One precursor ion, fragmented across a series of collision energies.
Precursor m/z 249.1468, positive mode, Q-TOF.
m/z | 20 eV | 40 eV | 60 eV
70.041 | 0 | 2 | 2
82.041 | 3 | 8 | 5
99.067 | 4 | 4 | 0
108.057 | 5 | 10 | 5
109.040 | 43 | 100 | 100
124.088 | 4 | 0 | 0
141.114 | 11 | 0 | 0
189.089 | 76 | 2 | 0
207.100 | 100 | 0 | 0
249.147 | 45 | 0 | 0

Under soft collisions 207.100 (C8H11N6O+) leads; under hard collisions 109.040 (C5H5N2O+) leads.
adduct	[M+H]+
formula	C11H16N6O
smiles	c1c(C)n[nH]c1C(=O)NCc1nncn1C(C)C
